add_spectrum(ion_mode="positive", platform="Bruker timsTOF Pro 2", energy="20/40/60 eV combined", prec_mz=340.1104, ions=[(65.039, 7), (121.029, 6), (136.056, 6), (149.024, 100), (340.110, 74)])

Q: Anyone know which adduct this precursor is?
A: [M+H]+
Q: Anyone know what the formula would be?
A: C18H14FN3O3
Q: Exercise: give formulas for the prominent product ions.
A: 149.024 C8H5O3+; 121.029 C7H5O2+; 65.039 C5H5+
Q: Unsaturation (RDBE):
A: 13
Q: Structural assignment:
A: Cc1c(NC(=O)c2cccc3c2OCO3)cnn1-c1ccccc1F
